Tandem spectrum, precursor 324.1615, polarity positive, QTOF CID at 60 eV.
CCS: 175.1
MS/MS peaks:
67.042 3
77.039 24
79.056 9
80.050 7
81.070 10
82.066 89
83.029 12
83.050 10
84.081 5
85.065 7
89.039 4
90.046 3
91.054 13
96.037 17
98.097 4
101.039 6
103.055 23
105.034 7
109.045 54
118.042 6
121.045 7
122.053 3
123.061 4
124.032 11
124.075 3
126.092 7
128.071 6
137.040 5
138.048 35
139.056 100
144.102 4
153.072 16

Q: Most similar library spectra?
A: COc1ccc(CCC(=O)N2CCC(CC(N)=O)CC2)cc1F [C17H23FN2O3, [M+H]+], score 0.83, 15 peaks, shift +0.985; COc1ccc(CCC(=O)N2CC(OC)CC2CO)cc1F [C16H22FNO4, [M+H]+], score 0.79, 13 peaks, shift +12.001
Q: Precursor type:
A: [M+H]+
Q: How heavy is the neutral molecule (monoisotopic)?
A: 323.1533
Q: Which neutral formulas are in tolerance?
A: C17H22FNO4 (+2.9 ppm), C11H23FN5O3P (+6.1 ppm), C14H26FNO4S (-7.5 ppm), C8H21F4N7S (+8.3 ppm); 30 CHNOPSFCl formulas within 10 ppm
Q: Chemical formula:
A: C17H22FNO4
Q: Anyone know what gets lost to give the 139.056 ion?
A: C9H15NO3
Q: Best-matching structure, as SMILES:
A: COc1cccc(CCC(=O)N2CCC(CC(=O)O)CC2)c1F
